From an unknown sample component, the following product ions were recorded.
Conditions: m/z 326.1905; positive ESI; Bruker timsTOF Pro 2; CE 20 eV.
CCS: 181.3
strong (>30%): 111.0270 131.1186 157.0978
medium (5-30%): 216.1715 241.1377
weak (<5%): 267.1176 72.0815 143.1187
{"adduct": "[M+H]+", "formula": "C16H27N3O2S", "smiles": "O=C(CCNC(=O)N(Cc1ccc(C)s1)C(C)C)NC(C)C"}
